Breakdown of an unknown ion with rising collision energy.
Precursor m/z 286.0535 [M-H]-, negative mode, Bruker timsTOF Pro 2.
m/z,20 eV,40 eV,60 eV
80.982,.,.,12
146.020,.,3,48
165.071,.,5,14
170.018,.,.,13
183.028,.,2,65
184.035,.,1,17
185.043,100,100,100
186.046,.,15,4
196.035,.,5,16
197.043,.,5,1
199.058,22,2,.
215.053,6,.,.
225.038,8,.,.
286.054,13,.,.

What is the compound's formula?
C15H13NO3S
Best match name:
2-({4H,5H-naphtho[1,2-b]thiophen-2-yl}formamido)acetic acid
Which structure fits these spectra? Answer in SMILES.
O=C(O)CNC(=O)c1cc2c(s1)-c1ccccc1CC2
